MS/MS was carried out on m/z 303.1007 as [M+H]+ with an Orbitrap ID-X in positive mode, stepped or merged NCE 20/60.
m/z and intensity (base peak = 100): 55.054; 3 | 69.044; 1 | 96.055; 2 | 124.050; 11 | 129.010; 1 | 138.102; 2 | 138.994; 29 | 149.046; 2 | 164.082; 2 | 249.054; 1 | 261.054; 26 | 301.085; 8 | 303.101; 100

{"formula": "C15H15ClN4O", "name": "3-CHLORO-N-[2-(PYRROLIDIN-1-YL)PYRIMIDIN-5-YL]BENZAMIDE", "smiles": "O=C(Nc1cnc(N2CCCC2)nc1)c1cccc(Cl)c1"}
